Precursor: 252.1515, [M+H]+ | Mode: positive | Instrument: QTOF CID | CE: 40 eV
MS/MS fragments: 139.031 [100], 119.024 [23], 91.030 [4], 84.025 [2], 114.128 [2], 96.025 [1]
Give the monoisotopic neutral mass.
251.1434
What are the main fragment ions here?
139.031 C6H4FN2O+, 119.024 C6H3N2O+, 91.030 C5H3N2+
Formula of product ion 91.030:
C5H3N2+
Formula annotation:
C13H18FN3O
Count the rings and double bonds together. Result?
6
Top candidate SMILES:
CC1CCCCN(C(=O)Nc2ccc(F)nc2)C1
